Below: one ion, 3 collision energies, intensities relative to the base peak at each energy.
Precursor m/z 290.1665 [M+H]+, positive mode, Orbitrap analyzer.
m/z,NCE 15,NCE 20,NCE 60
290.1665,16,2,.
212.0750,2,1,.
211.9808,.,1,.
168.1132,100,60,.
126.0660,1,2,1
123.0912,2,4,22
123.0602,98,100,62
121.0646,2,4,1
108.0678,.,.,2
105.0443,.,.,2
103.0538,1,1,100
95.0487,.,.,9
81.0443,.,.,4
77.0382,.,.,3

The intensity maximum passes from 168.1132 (C8H14N3O+) at low energy to 103.0538 (C8H7+) at high energy.
formula	C16H20FN3O
smiles	CC(C)c1cnn(CC(=O)NC(C)c2ccc(F)cc2)c1
